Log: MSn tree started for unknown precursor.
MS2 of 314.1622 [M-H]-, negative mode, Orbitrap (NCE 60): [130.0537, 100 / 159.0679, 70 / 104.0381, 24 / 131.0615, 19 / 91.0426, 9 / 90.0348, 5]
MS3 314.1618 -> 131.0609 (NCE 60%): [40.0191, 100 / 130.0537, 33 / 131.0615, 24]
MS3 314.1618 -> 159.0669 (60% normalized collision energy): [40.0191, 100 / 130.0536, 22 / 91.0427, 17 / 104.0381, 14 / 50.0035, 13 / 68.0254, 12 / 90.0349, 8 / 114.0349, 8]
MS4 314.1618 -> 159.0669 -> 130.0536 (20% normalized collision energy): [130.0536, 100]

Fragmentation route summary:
C16H20N5O2- -(C8H13N3O2)-> C8H7N2-
C16H20N5O2- -(C8H13NO2)-> C8H7N4- -(HN2)-> C8H6N2-
1. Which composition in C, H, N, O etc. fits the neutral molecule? C16H21N5O2
2. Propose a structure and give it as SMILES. COCCC1(CNC(=O)Nc2cccc(-n3ccnn3)c2)CC1
